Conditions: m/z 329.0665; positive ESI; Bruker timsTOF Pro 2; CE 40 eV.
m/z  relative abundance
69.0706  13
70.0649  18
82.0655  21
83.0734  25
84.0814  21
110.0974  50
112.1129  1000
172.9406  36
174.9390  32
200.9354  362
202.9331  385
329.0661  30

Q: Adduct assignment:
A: [M+H]+
Q: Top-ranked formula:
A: C14H18BrFN2O
Q: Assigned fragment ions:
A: 200.9354 C7H3BrFO+, 172.9406 C6H3BrF+, 112.1129 C7H14N+, 110.0974 C7H12N+
Q: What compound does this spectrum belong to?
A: 2-bromo-5-fluoro-N-[(1-methylpiperidin-4-yl)methyl]benzamide
Q: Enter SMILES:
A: C1(CNC(=O)c2cc(F)ccc2Br)CCN(C)CC1
